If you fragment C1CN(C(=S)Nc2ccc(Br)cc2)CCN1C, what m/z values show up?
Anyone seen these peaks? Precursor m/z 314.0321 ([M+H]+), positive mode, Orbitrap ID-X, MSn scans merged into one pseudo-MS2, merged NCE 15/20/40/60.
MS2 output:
Major (over 30%) | 101.1071; 58.0650
Moderate (5 to 30%) | 99.0915; 56.0494; 44.0495; 42.0338
Minor (up to 5%) | 70.0650; 43.0417
